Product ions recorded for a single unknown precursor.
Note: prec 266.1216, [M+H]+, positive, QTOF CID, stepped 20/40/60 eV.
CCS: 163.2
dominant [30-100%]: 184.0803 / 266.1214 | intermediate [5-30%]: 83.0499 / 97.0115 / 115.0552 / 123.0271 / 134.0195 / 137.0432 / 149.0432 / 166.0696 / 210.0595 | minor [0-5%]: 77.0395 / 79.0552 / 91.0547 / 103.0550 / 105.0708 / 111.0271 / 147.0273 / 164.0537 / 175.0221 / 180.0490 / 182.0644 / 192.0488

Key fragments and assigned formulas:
184.0803 C9H14NOS+; 166.0696 C9H12NS+; 149.0432 C9H9S+; 137.0432 C8H9S+; 134.0195 C8H6S+; 123.0271 C7H7S+; 97.0115 C5H5S+; 83.0499 C5H7O+
Seeing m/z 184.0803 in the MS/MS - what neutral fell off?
C5H6O
Based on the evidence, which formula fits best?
C14H19NO2S
Detected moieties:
amide; alcohol; pyrrolidine; thiophene
SMILES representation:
CC1CC1C(=O)N1CC(CO)C(c2ccsc2)C1
